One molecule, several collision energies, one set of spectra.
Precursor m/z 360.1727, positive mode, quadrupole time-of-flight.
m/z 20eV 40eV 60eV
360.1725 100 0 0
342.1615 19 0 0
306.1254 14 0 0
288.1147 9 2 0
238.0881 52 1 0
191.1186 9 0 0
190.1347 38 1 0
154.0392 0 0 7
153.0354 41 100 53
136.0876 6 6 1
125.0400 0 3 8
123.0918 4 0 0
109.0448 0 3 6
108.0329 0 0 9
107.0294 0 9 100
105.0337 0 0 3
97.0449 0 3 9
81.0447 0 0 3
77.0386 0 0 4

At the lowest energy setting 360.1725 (C19H23FN3O3+) is the base peak; at the highest, 107.0294 (C7H4F+) is.
Q: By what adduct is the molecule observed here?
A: [M+H]+
Q: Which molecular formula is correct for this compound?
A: C19H22FN3O3
Q: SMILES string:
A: O=C(NC1CCOC1c1cnn(CC2CC2)c1)c1ccc(CO)c(F)c1
